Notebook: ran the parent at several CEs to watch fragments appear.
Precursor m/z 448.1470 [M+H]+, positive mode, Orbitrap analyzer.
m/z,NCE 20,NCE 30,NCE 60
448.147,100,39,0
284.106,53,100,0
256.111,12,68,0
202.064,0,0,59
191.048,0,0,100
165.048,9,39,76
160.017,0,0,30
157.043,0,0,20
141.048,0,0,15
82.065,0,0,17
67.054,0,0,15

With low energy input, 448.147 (C20H26N5O3S2+) is the prominent product ion; with high energy input, 191.048 (C6H11N2O3S+) is.
Which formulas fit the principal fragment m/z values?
284.106 C12H18N3O3S+; 256.111 C11H18N3O2S+; 202.064 C7H12N3O2S+; 191.048 C6H11N2O3S+; 165.048 C8H9N2S+; 160.017 C4H6N3O2S+; 157.043 C6H9N2OS+; 82.065 C5H8N+
What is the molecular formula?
C20H25N5O3S2
What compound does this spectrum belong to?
N-(6-METHYL-1,3-BENZOTHIAZOL-2-YL)-1-{[1-(PROPAN-2-YL)-1H-IMIDAZOL-4-YL]SULFONYL}PIPERIDINE-4-CARBOXAMIDE
2D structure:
c1c(C)ccc2nc(NC(=O)C3CCN(S(=O)(=O)c4cn(C(C)C)cn4)CC3)sc12
